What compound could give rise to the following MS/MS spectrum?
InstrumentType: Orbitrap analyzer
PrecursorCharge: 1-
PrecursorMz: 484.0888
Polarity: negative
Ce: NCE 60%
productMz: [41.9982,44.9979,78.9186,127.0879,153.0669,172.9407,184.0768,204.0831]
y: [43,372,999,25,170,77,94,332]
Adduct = [M+HCOO]-
Formula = C19H23BrFN3O3
Smiles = CC1CCNC(=O)C1NC(=O)C1CCCCN1C(=O)c1ccc(Br)c(F)c1
